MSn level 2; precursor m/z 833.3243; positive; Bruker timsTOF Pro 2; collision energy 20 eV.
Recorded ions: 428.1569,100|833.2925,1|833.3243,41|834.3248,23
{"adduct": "[2M+Na]+", "formula": "C21H22F3N3O2", "precursor_ion": "C42H44F6N6NaO4+"}
